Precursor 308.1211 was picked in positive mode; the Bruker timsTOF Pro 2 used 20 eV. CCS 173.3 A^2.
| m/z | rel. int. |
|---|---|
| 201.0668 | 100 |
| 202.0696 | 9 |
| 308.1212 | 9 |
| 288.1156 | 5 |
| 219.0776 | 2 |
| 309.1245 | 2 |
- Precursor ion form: [M+H]+
- Possible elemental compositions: C16H19FNO2P (+0.3 ppm), C15H15F2N3O2 (+1.9 ppm), C18H14FN3O (+5.6 ppm); 39 CHNOPSFCl formulas within 10 ppm
- Molecular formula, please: C15H15F2N3O2
- Key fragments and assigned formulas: 288.1156 C15H15FN3O2+; 201.0668 C11H9N2O2+
- Compound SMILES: C1(C(F)F)CC1NC(=O)c1cc(=O)n(-c2ccc(C)cc2)[nH]1
